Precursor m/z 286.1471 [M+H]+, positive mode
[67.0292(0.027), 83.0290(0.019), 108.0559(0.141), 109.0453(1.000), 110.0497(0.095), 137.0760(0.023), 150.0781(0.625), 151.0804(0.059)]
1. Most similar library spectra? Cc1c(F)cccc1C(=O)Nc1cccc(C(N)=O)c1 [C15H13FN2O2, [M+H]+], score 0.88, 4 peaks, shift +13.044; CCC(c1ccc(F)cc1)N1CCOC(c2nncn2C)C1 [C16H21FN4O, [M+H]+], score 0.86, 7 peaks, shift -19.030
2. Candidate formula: C15H16FN5
3. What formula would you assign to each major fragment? 150.0781 C6H8N5+; 109.0453 C7H6F+
4. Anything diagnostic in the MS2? 109.0453 = fluorobenzyl
5. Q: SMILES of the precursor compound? Cc1cc(NC(C)Cc2ccc(F)cc2)n2ncnc2n1
6. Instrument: Bruker timsTOF Pro 2
7. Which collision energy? 40 eV
8. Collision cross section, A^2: 161.3
